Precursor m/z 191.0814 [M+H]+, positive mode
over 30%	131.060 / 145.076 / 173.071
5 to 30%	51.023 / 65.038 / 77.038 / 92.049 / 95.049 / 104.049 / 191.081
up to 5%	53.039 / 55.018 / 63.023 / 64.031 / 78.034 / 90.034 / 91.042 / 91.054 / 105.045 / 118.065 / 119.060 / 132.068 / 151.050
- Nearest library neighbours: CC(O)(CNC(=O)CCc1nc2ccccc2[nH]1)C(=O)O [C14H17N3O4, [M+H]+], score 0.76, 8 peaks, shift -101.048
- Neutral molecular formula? C10H10N2O2
- What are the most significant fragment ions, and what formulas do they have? 173.071 C10H9N2O+, 145.076 C9H9N2+, 131.060 C8H7N2+, 119.060 C7H7N2+, 77.038 C6H5+
- Which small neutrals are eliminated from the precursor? H2O (water) to 173.071; CH2O2 (formic acid (or H2O + CO)) to 145.076; C2H4O2 (acetic acid) to 131.060
- Which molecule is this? Procodazole
- Structure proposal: O=C(O)CCc1nc2ccccc2[nH]1
- Which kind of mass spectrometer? Orbitrap ID-X, MSn scans merged into one pseudo-MS2
- Energy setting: stepped or merged NCE 20/30/40/60
